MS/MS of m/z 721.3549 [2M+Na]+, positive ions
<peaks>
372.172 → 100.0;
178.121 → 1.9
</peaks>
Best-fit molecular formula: C18H27N3O2S. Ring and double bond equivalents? 7. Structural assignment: CC1(C)CCc2sc(NC(=O)N3CC(C)(C)C3C3CCCO3)nc21. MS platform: Bruker timsTOF Pro 2. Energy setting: 40 eV. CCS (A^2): 269.3.
